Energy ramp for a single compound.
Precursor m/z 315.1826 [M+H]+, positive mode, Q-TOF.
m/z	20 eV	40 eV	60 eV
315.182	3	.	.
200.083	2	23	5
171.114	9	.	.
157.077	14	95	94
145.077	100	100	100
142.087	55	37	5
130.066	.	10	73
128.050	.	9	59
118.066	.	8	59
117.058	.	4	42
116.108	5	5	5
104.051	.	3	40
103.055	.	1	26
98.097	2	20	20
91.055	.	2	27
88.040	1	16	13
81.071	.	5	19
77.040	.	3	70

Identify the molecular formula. C17H22N4O2
Proposed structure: O=C(NCc1cnn(-c2ccccc2)c1)N1CCCC(CO)C1
